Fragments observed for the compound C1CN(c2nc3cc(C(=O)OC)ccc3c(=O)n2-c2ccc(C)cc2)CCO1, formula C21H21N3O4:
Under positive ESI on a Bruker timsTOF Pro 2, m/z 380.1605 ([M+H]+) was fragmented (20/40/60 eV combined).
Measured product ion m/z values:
<peaks>
91.0549|6 [C7H7+]
117.0581|5
120.0453|5
203.1182|2
204.0648|4
205.0759|5 [C14H9N2+]
206.0798|6
207.0763|2
229.0620|3 [C12H9N2O3+]
233.0714|10 [C15H9N2O+]
234.0770|10
261.0657|3 [C16H9N2O2+]
266.0825|2
293.0924|65 [C17H13N2O3+]
336.1345|9 [C19H18N3O3+]
380.1615|100 [C21H22N3O4+]
</peaks>
